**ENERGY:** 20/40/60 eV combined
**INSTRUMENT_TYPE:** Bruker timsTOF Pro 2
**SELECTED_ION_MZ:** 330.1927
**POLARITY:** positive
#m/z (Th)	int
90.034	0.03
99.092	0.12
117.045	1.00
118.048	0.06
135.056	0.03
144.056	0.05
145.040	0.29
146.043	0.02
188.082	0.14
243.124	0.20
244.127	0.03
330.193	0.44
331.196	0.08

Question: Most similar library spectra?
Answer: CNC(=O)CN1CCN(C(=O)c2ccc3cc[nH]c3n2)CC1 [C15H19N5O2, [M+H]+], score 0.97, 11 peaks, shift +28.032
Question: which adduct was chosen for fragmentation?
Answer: [M+H]+
Question: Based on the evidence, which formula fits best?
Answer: C17H23N5O2
Question: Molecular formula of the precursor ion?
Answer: C17H24N5O2+
Question: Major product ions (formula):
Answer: 243.124 C13H15N4O+; 145.040 C8H5N2O+; 117.045 C7H5N2+
Question: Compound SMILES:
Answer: CC(C)NC(=O)CN1CCN(C(=O)c2ccc3cc[nH]c3n2)CC1
